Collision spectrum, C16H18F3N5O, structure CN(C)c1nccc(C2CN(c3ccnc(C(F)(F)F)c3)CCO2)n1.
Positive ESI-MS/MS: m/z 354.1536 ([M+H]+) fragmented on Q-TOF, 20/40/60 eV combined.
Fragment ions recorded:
Mz <- c(124.087, 161.045, 166.098, 169.058, 189.064, 217.059, 283.117, 354.154)
RelativeIntensity <- c(7, 6, 6, 6, 15, 16, 16, 100)
ion <- c("C6H10N3+", NA, "C8H12N3O+", "C8H7F2N2+", "C8H8F3N2+", "C9H8F3N2O+", "C13H14F3N4+", "C16H19F3N5O+")
Collision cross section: 177.4
